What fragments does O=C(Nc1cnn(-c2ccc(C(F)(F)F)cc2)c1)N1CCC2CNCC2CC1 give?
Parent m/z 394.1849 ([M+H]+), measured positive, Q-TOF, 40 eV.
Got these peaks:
mz          norm. int.  Annotation
82.0650     92          C5H8N+
96.0811     90          C6H10N+
105.0703    100         C8H9+
108.0813    114         C7H10N+
110.0967    91          C7H12N+
112.0762    91
122.0969    347         C8H12N+
124.0760    93          C7H10NO+
124.1129    76          C8H14N+
138.0921    70          C8H12NO+
139.1234    443         C8H15N2+
141.1390    287         C8H17N2+
149.1078    244         C9H13N2+
150.0916    73          C9H12NO+
167.1184    999         C9H15N2O+
254.0541    853         C11H7F3N3O+
Collision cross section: 201.6
